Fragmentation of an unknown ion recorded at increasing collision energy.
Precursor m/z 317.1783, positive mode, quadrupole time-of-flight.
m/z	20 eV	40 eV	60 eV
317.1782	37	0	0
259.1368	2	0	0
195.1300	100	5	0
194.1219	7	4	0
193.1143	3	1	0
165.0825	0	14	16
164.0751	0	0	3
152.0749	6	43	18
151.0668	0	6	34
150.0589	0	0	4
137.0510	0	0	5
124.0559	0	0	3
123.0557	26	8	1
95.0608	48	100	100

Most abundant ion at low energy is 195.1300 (C11H16FN2+); at high energy it is 95.0608 (C5H7N2+).
1. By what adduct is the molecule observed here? [M+H]+
2. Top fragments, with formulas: 195.1300 C11H16FN2+, 165.0825 C9H10FN2+, 152.0749 C8H9FN2+, 151.0668 C8H8FN2+, 123.0557 C6H7N2O+, 95.0608 C5H7N2+
3. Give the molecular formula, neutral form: C17H21FN4O
4. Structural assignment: C1CN(C(=O)Cc2ccn(C)n2)c2cc(F)ccc2N1CCC
